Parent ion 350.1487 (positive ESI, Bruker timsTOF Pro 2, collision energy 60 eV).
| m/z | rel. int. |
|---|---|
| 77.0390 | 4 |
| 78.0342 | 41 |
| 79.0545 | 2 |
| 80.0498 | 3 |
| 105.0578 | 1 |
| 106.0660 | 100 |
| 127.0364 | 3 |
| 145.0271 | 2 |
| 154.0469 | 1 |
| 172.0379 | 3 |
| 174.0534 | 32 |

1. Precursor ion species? [M+H]+
2. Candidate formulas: C17H23ClF3NO (-1.7 ppm), C14H24ClN3O5 (+2.8 ppm), C18H18F3N3O (+3.5 ppm), C8H16F5N9O (+4.7 ppm), C9H22ClF2N7O3 (-7.6 ppm); 62 CHNOPSFCl formulas within 10 ppm
3. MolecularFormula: C18H18F3N3O
4. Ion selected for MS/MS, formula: C18H19F3N3O+
5. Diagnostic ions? 77.0390 = phenyl
6. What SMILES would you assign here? CC(NC1CCN(c2ccc(C(F)(F)F)cc2)C1=O)c1ccccn1
